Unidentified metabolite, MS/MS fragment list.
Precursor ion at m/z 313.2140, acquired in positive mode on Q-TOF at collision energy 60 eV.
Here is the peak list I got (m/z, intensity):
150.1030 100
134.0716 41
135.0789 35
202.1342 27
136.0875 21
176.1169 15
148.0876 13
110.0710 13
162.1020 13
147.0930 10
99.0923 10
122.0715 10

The [M+H]+ assignment implies a neutral mass of 313.2140 - 1.0073 = 312.2067 Da.
Candidates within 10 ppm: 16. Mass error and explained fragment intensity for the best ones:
C17H24N6 +1.5 ppm, 100%
C14H25FN6O -2.1 ppm, 91%
C16H28N2O4 +5.8 ppm, 72%
C14H28N6S -9.3 ppm, 91%
Fragments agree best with C17H24N6, which has 9 rings plus double bonds and a +1.5 ppm error.
Main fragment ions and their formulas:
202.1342 C12H16N3+, loss of C5H9N3
176.1169 C10H14N3+, loss of C7H11N3
162.1020 C9H12N3+, loss of C8H13N3
150.1030 C8H12N3+, loss of C9H13N3
148.0876 C8H10N3+, loss of C9H15N3
136.0875 C7H10N3+, loss of C10H15N3
135.0789 C7H9N3+, loss of C10H16N3
134.0716 C7H8N3+, loss of C10H17N3
110.0710 C5H8N3+, loss of C12H17N3
Explained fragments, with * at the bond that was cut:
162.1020 *N(*)c1nc(C)nc2c1CCCC2
150.1030 *CCCC(C*)c1nncn1C
148.0876 *CCCC(C*)c1nncn1C
Correct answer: Cc1nc2c(c(N3CCCC(c4nncn4C)C3)n1)CCCC2 with formula C17H24N6
